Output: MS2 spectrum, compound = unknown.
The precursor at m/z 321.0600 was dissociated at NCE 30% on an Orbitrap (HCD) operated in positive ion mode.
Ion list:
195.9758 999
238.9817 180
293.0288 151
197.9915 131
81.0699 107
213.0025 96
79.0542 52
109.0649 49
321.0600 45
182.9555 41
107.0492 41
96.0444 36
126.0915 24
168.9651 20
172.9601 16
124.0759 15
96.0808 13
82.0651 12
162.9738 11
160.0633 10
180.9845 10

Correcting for [M+H]+, the parent compound comes out at 321.0600 - 1.0073 = 320.0527 Da.
The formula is C15H17BrN2O (+0.9 ppm, RDBE 8).
Consistent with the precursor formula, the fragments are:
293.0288 C13H14BrN2O+, loss of ethylene (C2H4)
238.9817 C9H8BrN2O+, loss of C6H10
213.0025 C8H10BrN2+, loss of C7H8O
197.9915 C8H9BrN+, loss of C7H9NO
195.9758 C8H7BrN+, loss of C7H11NO
109.0649 C7H9O+, loss of C8H9BrN2
107.0492 C7H7O+, loss of C8H11BrN2
81.0699 C6H9+, loss of C9H9BrN2O
79.0542 C6H7+, loss of C9H11BrN2O
Explained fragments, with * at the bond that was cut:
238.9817 *C(=O)NN=C(C)c1ccc(Br)cc1
213.0025 *NN=C(C)c1ccc(Br)cc1
197.9915 *N=C(C)c1ccc(Br)cc1
195.9758 *N=C(C)c1ccc(Br)cc1
So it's C1(C(=O)NN=C(C)c2ccc(Br)cc2)CC12CCC2, which fits C15H17BrN2O.
Without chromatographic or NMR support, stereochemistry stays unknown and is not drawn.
